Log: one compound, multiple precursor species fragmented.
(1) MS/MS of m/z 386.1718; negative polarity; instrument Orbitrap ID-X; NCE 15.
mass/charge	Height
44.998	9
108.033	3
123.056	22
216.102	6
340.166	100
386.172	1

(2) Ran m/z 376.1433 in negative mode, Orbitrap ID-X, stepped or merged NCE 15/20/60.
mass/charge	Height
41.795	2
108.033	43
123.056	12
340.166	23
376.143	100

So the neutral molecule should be 341.1736 from 386.1718 as [M+HCOO]-, 341.1739 from 376.1433 as [M+Cl]-.
Elemental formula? C19H23N3O3. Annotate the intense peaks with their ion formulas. from the [M+Cl]- precursor, 340.166 C19H22N3O3-, 123.056 C6H7N2O-. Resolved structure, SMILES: COc1ccc(NC(=O)NC(CC2CCOC2)c2ccccc2)cn1.
